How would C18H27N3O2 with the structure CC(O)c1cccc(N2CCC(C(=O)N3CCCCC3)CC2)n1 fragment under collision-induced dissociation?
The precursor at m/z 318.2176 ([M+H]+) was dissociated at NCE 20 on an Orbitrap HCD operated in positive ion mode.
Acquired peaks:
Short (<5%) | 215.1184 [C13H15N2O+]
Medium (5-30%) | 217.1340 [C13H17N2O+]	300.2075 [C18H26N3O+]
Tall (>30%) | 318.2178 [C18H28N3O2+]
